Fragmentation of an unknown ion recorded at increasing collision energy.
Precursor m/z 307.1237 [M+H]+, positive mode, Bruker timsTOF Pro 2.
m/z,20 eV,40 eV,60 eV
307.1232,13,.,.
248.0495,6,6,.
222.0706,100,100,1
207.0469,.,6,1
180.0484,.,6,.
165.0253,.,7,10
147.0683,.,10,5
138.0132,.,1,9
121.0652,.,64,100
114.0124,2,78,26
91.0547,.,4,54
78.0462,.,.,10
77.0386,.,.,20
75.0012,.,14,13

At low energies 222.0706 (C10H12N3OS+) dominates the spectrum; 121.0652 (C8H9O+) does so at high energies.
fragments: 222.0706 C10H12N3OS+; 121.0652 C8H9O+; 114.0124 C3H4N3S+; 91.0547 C7H7+; 77.0386 C6H5+
formula: C14H18N4O2S
smiles: COc1cccc(Cc2nnc(NC(=O)NC(C)C)s2)c1
